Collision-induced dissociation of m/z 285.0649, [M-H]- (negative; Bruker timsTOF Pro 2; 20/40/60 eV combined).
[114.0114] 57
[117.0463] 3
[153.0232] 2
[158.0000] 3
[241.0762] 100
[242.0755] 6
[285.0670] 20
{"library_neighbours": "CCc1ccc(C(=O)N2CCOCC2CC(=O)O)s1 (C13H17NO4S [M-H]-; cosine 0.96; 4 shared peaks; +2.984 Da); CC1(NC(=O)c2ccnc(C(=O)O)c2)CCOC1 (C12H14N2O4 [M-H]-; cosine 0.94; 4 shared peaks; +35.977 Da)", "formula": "C12H15ClN2O4", "fragments": "241.0762 C11H14ClN2O2-, 114.0114 C5H5ClN-", "smiles": "C(C(=O)O)C1COCCN1C(=O)c1cc(Cl)cn1C"}
